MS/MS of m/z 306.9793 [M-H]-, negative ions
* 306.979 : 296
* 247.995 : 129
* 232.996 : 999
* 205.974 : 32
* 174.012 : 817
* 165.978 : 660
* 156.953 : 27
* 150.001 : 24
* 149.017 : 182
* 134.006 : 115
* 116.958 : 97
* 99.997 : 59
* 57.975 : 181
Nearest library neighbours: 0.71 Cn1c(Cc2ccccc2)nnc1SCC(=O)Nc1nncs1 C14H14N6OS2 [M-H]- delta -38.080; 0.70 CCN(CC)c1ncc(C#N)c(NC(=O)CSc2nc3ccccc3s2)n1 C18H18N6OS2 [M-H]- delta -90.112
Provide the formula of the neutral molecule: C11H8N4OS3
Sum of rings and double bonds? 10
Structural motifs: amide; thioether; benzene ring; thiazole
Inferred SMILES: O=C(CSc1nc2ccccc2s1)Nc1nncs1
What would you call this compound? 2-(1,3-benzothiazol-2-ylsulfanyl)-N-(1,3,4-thiadiazol-2-yl)acetamide
Instrument: Orbitrap ID-X
Which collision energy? NCE 20/30/60 merged
